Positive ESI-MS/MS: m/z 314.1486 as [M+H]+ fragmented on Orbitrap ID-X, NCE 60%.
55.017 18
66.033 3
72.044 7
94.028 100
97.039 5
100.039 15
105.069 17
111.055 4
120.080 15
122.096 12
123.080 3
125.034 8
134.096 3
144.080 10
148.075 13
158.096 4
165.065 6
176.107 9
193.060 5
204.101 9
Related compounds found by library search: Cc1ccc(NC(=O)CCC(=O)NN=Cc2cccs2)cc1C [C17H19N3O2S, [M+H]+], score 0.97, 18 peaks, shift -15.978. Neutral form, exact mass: 313.1426. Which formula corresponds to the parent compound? C17H19N3O3. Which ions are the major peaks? 105.069 C8H9+; 94.028 C5H4NO+; 55.017 C3H3O+. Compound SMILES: Cc1ccc(NC(=O)CCC(=O)NN=Cc2ccco2)c(C)c1.
